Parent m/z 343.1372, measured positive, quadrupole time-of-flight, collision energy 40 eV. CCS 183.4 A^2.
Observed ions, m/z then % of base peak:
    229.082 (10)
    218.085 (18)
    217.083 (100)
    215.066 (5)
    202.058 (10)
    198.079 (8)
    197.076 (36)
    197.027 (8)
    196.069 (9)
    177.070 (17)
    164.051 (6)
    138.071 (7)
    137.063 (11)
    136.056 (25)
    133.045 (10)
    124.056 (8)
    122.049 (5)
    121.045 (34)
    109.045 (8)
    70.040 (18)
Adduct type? [M+H]+. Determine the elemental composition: C18H16F2N4O. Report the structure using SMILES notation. O=C(Cn1cncn1)NC(Cc1cccc(F)c1)c1cccc(F)c1.
